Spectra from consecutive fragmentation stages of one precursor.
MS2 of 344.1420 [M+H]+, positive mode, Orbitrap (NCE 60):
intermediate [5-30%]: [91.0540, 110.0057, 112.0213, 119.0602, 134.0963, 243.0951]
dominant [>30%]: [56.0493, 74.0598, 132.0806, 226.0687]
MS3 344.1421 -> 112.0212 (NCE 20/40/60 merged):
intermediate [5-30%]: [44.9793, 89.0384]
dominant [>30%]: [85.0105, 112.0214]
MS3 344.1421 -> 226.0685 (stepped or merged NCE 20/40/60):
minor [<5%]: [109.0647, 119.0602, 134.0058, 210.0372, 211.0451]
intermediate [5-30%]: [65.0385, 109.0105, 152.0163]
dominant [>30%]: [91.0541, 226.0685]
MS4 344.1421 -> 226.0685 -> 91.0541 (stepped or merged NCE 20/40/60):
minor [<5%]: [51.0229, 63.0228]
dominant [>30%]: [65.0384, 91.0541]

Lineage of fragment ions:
C18H22N3O2S+ -(C13H16N2O2)-> C5H6NS+
C18H22N3O2S+ -(C4H10N2O2)-> C14H12NS+ -(C7H5NS)-> C7H7+
So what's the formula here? C18H21N3O2S
Any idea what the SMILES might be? Cc1ccc(C2=NN(C(=O)CNCCO)C(c3cccs3)C2)cc1
